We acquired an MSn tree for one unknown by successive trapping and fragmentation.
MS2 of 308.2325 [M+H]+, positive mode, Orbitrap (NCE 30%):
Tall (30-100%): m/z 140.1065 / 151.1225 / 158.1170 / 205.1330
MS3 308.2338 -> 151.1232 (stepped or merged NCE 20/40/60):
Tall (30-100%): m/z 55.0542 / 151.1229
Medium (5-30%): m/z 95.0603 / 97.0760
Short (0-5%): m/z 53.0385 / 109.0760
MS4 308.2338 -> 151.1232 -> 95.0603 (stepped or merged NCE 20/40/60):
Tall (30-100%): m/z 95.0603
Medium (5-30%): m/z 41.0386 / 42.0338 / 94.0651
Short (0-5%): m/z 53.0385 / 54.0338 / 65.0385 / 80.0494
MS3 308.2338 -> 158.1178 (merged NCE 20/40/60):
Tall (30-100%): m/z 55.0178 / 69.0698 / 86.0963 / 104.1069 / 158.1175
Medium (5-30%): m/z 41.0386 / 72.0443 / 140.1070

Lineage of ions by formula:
C17H30N3O2+ -(C8H15NO2)-> C9H15N2+ -(C4H8)-> C5H7N2+
C17H30N3O2+ -(C9H14N2)-> C8H16NO2+
- What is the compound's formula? C17H29N3O2
- What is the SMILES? c1(C)nn(CCC(=O)NC(CO)C(C)C)c(C)c1CC(=C)C
